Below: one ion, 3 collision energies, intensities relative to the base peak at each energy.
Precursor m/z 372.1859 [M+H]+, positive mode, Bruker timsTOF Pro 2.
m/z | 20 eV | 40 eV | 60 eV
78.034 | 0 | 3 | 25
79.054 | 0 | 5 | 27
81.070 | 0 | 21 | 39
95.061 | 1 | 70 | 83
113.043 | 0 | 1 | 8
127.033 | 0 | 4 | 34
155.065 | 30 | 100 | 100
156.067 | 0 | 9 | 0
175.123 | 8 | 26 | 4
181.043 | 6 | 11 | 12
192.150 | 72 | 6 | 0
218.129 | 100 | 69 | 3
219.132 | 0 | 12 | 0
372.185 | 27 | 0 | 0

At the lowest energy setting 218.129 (C12H16N3O+) is the base peak; at the highest, 155.065 (C7H11N2S+) is.
Formula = C19H25N5OS
Smiles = O=C(Nc1nc2c(s1)CCCC2)NC1CCC(Nc2ccccn2)CC1
